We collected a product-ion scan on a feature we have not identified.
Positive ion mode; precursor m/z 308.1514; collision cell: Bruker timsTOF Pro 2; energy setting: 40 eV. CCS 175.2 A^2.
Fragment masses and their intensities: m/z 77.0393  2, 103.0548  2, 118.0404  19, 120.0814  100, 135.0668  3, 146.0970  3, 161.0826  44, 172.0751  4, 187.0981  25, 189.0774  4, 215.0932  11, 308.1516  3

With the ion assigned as [M+H]+, the free molecule has mass 308.1514 - 1.0073 = 307.1441.
Of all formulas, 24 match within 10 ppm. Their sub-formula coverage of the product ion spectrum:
C14H18FN5O2 -1.1 ppm, 100%
C9H19ClFN9 +1.7 ppm, 69%
C17H17N5O +2.6 ppm, 100%
C16H21NO5 +7.0 ppm, 68%
C14H21N5OS -8.3 ppm, 100%
Tied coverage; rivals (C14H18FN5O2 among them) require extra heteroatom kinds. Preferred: C17H17N5O, +2.6 ppm, RDBE 12.
Diagnostic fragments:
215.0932 C11H11N4O+, loss of C6H7N
189.0774 C9H9N4O+, loss of C8H9N
187.0981 C10H11N4+, loss of C7H7NO
172.0751 C11H10NO+, loss of C6H8N4
161.0826 C8H9N4+, loss of C9H9NO
120.0814 C8H10N+, loss of C9H8N4O
118.0404 C6H4N3+, loss of C11H14N2O
In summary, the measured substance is CC1CC(Nc2ncnc3[nH]ccc23)C(=O)N1c1ccccc1, of composition C17H17N5O.
